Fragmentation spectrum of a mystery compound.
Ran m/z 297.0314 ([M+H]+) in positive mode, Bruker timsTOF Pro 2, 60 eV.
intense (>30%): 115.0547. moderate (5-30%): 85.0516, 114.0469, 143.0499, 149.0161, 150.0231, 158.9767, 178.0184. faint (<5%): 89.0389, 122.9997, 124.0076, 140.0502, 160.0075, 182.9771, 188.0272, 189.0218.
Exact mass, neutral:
296.0232
Ion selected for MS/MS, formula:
C12H11Cl2N4O+
Main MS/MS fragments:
182.9771 C9H5Cl2+; 158.9767 C7H5Cl2+; 150.0231 C9H7Cl+; 149.0161 C9H6Cl+; 143.0499 C10H7O+; 115.0547 C9H7+; 114.0469 C9H6+; 85.0516 C2H5N4+
Determine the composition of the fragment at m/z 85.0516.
C2H5N4+
Which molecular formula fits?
C12H10Cl2N4O
In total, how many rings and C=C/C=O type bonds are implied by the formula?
9
2D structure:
O=C(Nc1nnc[nH]1)C1CC1c1ccc(Cl)c(Cl)c1
